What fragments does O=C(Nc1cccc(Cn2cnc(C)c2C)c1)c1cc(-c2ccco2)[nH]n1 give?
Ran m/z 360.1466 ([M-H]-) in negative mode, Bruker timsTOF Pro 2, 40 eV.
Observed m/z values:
133.041 100 C7H5N2O-
92.014 98
226.099 63 C13H12N3O-
224.119 33 C14H14N3-
132.046 20 C8H6NO-
265.084 15 C15H11N3O2-
360.148 8 C20H18N5O2-
105.044 5 C6H5N2-
Collision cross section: 200.9
